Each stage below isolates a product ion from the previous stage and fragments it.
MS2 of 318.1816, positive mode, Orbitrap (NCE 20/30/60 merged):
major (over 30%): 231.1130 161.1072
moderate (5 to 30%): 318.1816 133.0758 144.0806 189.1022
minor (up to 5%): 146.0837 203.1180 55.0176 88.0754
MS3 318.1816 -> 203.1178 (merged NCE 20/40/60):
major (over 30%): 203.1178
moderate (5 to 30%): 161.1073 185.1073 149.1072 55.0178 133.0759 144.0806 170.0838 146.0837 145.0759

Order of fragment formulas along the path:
C17H24N3O3+ -(C5H9NO2)-> C12H15N2O+
Question: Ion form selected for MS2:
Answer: [M+H]+
Question: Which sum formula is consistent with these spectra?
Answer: C17H23N3O3
Question: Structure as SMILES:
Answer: CC1(C)Nc2ccccc2N(CCC(=O)N2CCOCC2)C1=O
